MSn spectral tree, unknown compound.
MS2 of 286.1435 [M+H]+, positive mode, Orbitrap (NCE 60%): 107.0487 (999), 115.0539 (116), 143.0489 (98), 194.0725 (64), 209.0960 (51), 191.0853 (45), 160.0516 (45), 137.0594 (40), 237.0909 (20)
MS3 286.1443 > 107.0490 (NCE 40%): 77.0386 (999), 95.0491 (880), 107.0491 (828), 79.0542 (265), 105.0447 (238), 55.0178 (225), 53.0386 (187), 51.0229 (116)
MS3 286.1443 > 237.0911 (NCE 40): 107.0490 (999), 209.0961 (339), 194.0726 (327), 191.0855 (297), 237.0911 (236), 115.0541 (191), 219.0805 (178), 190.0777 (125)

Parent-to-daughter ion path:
C17H20NO3+ -(C10H13NO2)-> C7H7O+
C17H20NO3+ -(CH7NO)-> C16H13O2+
Proposed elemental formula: C17H19NO3
Structure, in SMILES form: c1c(O)c(OC)cc2c1C(Cc1ccc(O)cc1)NCC2
Compound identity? Coclaurine
